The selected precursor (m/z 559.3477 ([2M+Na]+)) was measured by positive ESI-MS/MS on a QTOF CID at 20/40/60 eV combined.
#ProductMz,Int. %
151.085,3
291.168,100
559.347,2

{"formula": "C14H24N2O3", "rdbe": "4", "smiles": "CN1CCCN(C(=O)C(O)C2CCCCC2)CC1=O"}
